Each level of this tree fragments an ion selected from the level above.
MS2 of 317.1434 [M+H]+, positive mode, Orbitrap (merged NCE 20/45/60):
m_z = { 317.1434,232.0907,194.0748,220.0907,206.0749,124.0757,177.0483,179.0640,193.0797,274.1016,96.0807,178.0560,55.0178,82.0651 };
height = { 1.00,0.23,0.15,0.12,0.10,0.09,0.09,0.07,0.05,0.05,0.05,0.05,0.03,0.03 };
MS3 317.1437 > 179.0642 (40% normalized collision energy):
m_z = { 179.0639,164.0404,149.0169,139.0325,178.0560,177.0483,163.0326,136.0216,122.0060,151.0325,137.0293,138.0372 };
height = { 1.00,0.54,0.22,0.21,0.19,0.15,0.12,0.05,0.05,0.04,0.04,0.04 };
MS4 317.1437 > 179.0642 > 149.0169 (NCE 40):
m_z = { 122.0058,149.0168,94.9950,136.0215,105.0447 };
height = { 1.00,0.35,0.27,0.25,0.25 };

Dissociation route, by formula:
C16H21N4OS+ -(C7H10N2O)-> C9H11N2S+ -(C2H6)-> C7H5N2S+
{"formula": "C16H20N4OS", "smiles": "CCc1nc(N2CCN3C(=O)CCC3C2)c2scc(C)c2n1"}
